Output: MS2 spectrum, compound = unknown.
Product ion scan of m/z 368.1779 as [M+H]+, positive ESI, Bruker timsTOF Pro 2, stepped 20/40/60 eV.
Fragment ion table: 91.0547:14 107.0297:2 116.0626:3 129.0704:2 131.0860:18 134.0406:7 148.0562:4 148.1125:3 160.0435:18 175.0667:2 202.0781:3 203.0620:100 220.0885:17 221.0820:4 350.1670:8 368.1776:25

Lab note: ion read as [M+H]+, so M = 368.1779 - 1.0073 = 367.1706 Da.
Formula: C21H22FN3O2, +2.8 ppm, RDBE 12 (one of 56 candidates at 10 ppm).
So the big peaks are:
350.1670 C21H21FN3O+, loss of water (H2O)
220.0885 C11H11FN3O+, loss of C10H12O
203.0620 C11H8FN2O+, loss of C10H15NO
160.0435 C9H5FN2+, loss of C12H18NO2
131.0860 C10H11+, loss of C11H12FN3O2
91.0547 C7H7+, loss of C14H16FN3O2; benzyl/tropylium
Assign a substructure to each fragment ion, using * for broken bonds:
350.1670 *CCC(Cc1ccccc1)NC(=O)c1cc(C)n(-c2ccc(F)cc2)n1
220.0885 *NC(=O)c1cc(C)n(-c2ccc(F)cc2)n1
203.0620 *C(=O)c1cc(C)n(-c2ccc(F)cc2)n1
160.0435 *c1cc(*)n(-c2ccc(F)cc2)n1
Which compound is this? 1-(4-fluorophenyl)-N-(4-hydroxy-1-phenylbutan-2-yl)-5-methyl-1H-pyrazole-3-carboxamide, C21H22FN3O2, SMILES Cc1cc(C(=O)NC(CCO)Cc2ccccc2)nn1-c1ccc(F)cc1.
